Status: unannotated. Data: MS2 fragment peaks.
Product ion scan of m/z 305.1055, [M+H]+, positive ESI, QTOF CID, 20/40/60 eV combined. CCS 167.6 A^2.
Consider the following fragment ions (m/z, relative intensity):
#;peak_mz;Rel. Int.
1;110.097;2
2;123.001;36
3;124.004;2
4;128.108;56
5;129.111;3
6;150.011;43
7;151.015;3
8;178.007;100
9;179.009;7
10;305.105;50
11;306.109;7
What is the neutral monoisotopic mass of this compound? 304.0979. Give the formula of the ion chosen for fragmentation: C16H18ClN2O2+. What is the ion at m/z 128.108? C7H14NO+. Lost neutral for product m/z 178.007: C7H13NO. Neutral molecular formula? C16H17ClN2O2. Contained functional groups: amide; benzene ring; indole; morpholine; aryl chloride. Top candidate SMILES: O=C(c1[nH]c2ccccc2c1Cl)N1CCOC2CCCC21.
